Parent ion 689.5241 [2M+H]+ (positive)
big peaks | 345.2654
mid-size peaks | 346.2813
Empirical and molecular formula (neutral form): C20H32N4O
Deduced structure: O=C(C1CCCc2nccn21)N1CCCN(CC2CCCCC2)CC1
Substance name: 1-(cyclohexylmethyl)-4-{5H,6H,7H,8H-imidazo[1,2-a]pyridine-5-carbonyl}-1,4-diazepane
Instrument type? Bruker timsTOF Pro 2
Collision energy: 20/40/60 eV combined
CCS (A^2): 279.0
